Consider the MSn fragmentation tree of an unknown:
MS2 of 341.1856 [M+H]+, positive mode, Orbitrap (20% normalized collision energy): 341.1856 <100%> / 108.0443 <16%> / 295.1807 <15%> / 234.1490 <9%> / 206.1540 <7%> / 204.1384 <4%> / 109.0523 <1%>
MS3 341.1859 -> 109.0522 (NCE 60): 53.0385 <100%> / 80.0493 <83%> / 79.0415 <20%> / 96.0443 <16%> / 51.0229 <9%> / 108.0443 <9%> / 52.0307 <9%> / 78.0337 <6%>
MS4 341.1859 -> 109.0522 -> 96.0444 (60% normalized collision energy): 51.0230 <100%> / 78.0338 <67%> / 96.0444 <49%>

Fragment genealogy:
C20H25N2O3+ -(C14H18NO2)-> C6H7NO+ -(CH)-> C5H6NO+
{"formula": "C20H24N2O3", "smiles": "COc1ccc(CC2CCN(C(=O)C(O)c3cccnc3)CC2)cc1"}
